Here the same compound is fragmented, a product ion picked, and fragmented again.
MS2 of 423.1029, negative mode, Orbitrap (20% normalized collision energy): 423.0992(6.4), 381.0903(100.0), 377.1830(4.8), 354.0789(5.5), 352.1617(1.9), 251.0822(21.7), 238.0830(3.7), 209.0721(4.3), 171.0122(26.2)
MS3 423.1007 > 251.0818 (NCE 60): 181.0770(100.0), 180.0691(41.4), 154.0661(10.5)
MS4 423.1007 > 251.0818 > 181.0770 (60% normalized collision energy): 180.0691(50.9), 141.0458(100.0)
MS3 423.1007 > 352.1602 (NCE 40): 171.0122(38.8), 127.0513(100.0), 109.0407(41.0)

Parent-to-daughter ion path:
C22H19N2O5S- -(C7H8O3S)-> C15H11N2O2- -(C3H2O2)-> C12H9N2-
1. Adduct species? [M-H]-
2. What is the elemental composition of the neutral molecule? C22H20N2O5S
3. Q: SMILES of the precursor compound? COc1ccc(S(=O)(=O)N(C(C)=O)c2ccccc2C=Cc2cc[n+]([O-])cc2)cc1
